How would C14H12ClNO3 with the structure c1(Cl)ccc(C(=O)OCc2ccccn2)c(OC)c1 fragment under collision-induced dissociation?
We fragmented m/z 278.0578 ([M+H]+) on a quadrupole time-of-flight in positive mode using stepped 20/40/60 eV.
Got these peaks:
short [up to 5%]	75.0235 [C6H3+], 97.9922 [C5H3Cl+], 153.9823 [C7H3ClO2+]
medium [5 to 30%]	111.0001 [C6H4Cl+], 125.9870 [C6H3ClO+]
tall [over 30%]	169.0063 [C8H6ClO2+]
CCS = 160.7
